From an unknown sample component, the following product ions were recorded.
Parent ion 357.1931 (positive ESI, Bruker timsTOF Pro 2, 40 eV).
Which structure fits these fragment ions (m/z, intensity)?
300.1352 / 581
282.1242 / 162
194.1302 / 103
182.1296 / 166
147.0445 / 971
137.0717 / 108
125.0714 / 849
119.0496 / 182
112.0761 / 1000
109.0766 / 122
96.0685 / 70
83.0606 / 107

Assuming [M+H]+, what neutral mass results? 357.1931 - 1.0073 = 356.1858 Da.
Formula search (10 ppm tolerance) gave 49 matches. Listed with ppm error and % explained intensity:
C19H24N4O3 +2.8 ppm, 100%
C14H25ClN8O +5.2 ppm, 100%
C13H25N8O2P +5.7 ppm, 100%
C12H21FN10O2 +7.1 ppm, 100%
Result: C19H24N4O3 (+2.8 ppm, RDBE 10). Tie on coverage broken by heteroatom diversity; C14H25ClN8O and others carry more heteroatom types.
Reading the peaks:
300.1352 C16H18N3O3+, loss of C3H7N
282.1242 C16H16N3O2+, loss of C3H9NO
182.1296 C9H16N3O+, loss of C10H9NO2
147.0445 C9H7O2+, loss of C10H18N4O
137.0717 C7H9N2O+, loss of C12H16N2O2
125.0714 C6H9N2O+, loss of C13H16N2O2
119.0496 C8H7O+, loss of C11H18N4O2
112.0761 C6H10NO+, loss of C13H15N3O2
109.0766 C6H9N2+, loss of C13H16N2O3
Which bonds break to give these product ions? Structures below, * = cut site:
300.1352 *OC(CNC(=O)c1ccc2c(c1)COC2)C(*)c1cncn1C
282.1242 *C(CNC(=O)c1ccc2c(c1)COC2)C(*)c1cncn1C
182.1296 *C1OCCN(C)C1c1cncn1C
147.0445 *C(=O)c1ccc2c(c1)COC2
So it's CN1CCOC(CNC(=O)c2ccc3c(c2)COC3)C1c1cncn1C, which fits C19H24N4O3.
